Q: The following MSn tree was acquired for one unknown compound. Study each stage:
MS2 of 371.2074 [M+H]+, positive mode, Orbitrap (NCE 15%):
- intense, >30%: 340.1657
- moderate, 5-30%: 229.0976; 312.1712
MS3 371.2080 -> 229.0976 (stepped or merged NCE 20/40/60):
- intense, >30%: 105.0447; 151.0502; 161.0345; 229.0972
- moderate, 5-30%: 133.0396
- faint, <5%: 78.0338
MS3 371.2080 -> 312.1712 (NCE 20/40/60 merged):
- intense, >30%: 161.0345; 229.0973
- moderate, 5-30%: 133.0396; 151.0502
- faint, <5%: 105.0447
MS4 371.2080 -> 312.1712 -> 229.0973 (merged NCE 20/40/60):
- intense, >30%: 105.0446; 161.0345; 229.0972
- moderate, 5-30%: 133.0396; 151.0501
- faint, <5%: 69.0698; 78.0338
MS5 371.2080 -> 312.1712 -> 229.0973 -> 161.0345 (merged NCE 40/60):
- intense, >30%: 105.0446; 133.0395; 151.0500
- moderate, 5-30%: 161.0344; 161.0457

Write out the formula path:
C20H27N4O3+ -(C7H14N2O)-> C13H13N2O2+
C20H27N4O3+ -(C2H5NO)-> C18H22N3O2+ -(C5H9N)-> C13H13N2O2+ -(C5H8)-> C8H5N2O2+
Predicted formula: C20H26N4O3
Putative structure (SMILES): CNC(=O)C1CCCCN1C(=O)c1ccc2c(c1)[nH]c(=O)n2C1CCCC1
